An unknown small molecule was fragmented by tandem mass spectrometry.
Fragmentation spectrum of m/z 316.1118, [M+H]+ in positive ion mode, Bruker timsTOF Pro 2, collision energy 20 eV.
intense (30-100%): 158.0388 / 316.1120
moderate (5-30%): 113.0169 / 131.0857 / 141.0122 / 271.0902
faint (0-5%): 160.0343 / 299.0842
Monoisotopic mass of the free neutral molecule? 315.1041. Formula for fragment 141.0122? C5H5N2OS+. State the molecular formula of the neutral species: C16H17N3O2S. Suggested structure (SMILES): NC(=O)Cc1csc(NC(=O)C2CCCc3ccccc32)n1.
